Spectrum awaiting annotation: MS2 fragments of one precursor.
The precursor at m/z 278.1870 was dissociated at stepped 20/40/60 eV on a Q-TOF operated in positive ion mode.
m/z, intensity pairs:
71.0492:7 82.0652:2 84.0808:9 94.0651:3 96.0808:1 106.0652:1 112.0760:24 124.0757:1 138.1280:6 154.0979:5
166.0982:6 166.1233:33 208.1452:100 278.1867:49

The [M+H]+ assignment implies a neutral mass of 278.1870 - 1.0073 = 277.1797 Da.
Note: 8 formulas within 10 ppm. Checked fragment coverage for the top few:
C12H24FN3O3 -1.6 ppm, 25%
C15H23N3O2 +2.5 ppm, 100%
C13H28NO3P -3.5 ppm, 25%
C10H24ClN7 +5.6 ppm, 63%
C8H20FN9O +8.1 ppm, 94%
Flag: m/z 138.1280 has no C8H20FN9O-derived formula; C15H23N3O2 gives C9H16N+.
Given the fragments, C15H23N3O2 is the most plausible formula (+2.5 ppm; RDBE 6).
Fragment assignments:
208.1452 C11H18N3O+, loss of C4H6O
166.0982 C8H12N3O+, loss of C7H12O
138.1280 C9H16N+, loss of C6H8N2O2
84.0808 C5H10N+, loss of C10H14N2O2; tetrahydropyridinium (piperidine type)
71.0492 C4H7O+, loss of C11H17N3O
Possible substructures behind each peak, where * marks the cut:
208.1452 *c1noc(C2CCN(CC3CC3)CC2)n1
166.0982 *CN1CCC(c2nc(*)no2)CC1
138.1280 *C1CCN(CC2CC2)CC1
71.0492 *C1CCCO1
The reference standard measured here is 1-(cyclopropylmethyl)-4-[3-(oxolan-2-yl)-1,2,4-oxadiazol-5-yl]piperidine, C15H23N3O2, C1COC(c2noc(C3CCN(CC4CC4)CC3)n2)C1.
